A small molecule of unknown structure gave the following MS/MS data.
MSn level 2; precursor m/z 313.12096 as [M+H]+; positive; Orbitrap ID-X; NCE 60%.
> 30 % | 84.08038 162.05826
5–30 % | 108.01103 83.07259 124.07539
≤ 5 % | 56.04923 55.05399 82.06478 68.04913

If [M+H]+ is correct, the neutral compound is 313.12096 - 1.0073 = 312.1137 Da.
26 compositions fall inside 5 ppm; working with C14H20N2O4S (-2.2 ppm; RDBE 6).
Interpretation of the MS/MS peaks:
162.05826 C6H12NO2S+, loss of C8H9NO2
124.07539 C7H10NO+, loss of C7H11NO3S
108.01103 C2H6NO2S+, loss of C12H15NO2
84.08038 C5H10N+, loss of C9H11NO4S; tetrahydropyridinium (piperidine type)
83.07259 C5H9N+, loss of C9H12NO4S
56.04923 C3H6N+, loss of C11H15NO4S
55.05399 C4H7+, loss of C10H14N2O4S
Cleavage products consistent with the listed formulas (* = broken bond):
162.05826 *C1CCCN(S(C)(=O)=O)C1
124.07539 *Nc1ccccc1OC
84.08038 *C1CCCN(*)C1
83.07259 *C1CCCN(*)C1
The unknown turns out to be N-(2-methoxyphenyl)-1-(methylsulfonyl)piperidine-3-carboxamide; its formula is C14H20N2O4S and its SMILES is COc1ccccc1NC(=O)C1CCCN(S(C)(=O)=O)C1.
Be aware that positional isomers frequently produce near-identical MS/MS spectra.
